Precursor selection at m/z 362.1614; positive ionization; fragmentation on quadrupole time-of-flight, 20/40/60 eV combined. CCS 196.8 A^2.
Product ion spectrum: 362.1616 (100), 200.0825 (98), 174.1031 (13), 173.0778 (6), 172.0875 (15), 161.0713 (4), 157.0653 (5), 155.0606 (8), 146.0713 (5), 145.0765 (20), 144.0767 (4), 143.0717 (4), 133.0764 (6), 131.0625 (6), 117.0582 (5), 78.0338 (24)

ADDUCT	[M+H]+
FORMULA	C20H19N5O2
SMILES	CCc1nc2cc(NC(=O)c3cnn(-c4ccccn4)c3CC)ccc2o1
